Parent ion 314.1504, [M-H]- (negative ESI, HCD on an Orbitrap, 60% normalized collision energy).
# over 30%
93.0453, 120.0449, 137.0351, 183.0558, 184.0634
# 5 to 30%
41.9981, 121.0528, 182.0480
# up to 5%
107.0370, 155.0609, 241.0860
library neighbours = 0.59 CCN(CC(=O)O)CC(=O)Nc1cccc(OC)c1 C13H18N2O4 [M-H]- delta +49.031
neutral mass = 315.1583
candidate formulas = C14H25ClF3NO (0.0 ppm), C12H22ClN7O (+0.8 ppm), C15H23F2N3S (-1.3 ppm), C17H21N3O3 (-2.0 ppm); 16 CHNOPSFCl formulas within 5 ppm
formula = C17H21N3O3
precursor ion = C17H20N3O3-
rdbe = 9
smiles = CCOc1ccc(Nc2ncccc2C(=O)NCC(C)O)cc1
